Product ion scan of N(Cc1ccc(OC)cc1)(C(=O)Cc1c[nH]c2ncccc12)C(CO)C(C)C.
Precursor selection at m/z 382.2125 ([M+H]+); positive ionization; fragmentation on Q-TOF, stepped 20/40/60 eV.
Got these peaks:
>30%: 382.2135 [C22H28N3O3+], 121.0653 [C8H9O+], 131.0609 [C8H7N2+]. 5-30%: 132.0684 [C8H8N2+], 230.1288 [C13H16N3O+], 159.0557 [C9H7N2O+]. <5%: 218.0928 [C11H12N3O2+], 77.0386 [C6H5+], 177.0660, 91.0546 [C7H7+], 222.1493 [C13H20NO2+], 296.1396 [C17H18N3O2+].
CCS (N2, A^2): 195.5
